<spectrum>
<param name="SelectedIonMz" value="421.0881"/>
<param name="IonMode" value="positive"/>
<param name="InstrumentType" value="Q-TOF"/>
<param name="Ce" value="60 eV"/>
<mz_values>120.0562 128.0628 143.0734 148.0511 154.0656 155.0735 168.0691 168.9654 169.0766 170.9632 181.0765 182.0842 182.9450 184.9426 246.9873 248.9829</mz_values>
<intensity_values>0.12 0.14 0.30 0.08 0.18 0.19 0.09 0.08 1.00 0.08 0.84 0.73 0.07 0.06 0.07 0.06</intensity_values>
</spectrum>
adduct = [M+H]+
formula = C18H21BrN4O3
smiles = COC(=O)CCCNC(=O)N1CCc2[nH]cnc2C1c1ccc(Br)cc1
